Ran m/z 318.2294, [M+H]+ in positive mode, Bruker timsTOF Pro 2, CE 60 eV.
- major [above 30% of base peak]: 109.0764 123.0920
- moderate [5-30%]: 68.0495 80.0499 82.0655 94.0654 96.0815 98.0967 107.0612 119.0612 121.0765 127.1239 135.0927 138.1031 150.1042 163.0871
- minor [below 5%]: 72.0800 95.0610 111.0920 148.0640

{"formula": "C17H27N5O", "smiles": "Cc1c(C2CNCC2C(=O)N2CCN(C3CC3)CC2)cnn1C", "name": "1-cyclopropyl-4-[(3R,4S)-4-(1,5-dimethyl-1H-pyrazol-4-yl)pyrrolidine-3-carbonyl]piperazine"}
